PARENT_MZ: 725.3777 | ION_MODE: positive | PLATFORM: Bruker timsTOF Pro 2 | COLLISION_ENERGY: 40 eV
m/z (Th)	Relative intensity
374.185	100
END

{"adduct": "[2M+Na]+", "formula": "C21H25N3O2", "fragments": "374.185 C21H25N3NaO2+"}
